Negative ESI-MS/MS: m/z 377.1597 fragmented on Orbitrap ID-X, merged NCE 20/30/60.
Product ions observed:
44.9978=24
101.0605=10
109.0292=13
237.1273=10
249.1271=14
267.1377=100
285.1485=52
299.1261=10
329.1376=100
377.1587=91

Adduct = [M-H]-
Fragments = 329.1376 C19H21O5-, 299.1261 C18H19O4-, 285.1485 C18H21O3-, 267.1377 C18H19O2-, 109.0292 C6H5O2-, 101.0605 C5H9O2-, 44.9978 CHO2-
Formula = C20H26O7
Class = Organoheterocyclic compounds > Lactones > Gamma butyrolactones
Smiles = CC1CC2OCC3(O)CCC(O)C(C14CC(c1ccoc1)OC4=O)C23CO
